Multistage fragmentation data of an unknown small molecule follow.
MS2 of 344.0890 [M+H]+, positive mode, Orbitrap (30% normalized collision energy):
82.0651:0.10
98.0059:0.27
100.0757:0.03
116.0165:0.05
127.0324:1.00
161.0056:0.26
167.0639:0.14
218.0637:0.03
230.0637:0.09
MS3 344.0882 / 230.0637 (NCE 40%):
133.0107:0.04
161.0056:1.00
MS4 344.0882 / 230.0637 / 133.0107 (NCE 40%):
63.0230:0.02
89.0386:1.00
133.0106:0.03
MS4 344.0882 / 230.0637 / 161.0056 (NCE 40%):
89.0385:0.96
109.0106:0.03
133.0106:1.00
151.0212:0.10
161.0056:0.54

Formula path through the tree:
C17H18N3OS2+, minus C4H6N2S gives C13H12NOS+, minus C5H7NO gives C8H5S+
C17H18N3OS2+, minus C4H6N2S gives C13H12NOS+, minus C4H7N gives C9H5OS+
{"formula": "C17H17N3OS2", "smiles": "C(=O)(NCC1CCN1Cc1nccs1)c1csc2ccccc12"}
